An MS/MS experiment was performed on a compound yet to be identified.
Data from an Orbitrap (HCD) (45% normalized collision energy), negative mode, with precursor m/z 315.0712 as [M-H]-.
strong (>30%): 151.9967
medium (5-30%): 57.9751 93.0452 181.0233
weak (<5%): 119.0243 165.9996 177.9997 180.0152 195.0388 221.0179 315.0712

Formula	C15H13FN4OS
Groups	amide, aniline nitrogen, benzene ring, pyridine, thiazole, aryl fluoride
Smiles	CN(CC(=O)Nc1cccnc1)c1nc2c(F)cccc2s1
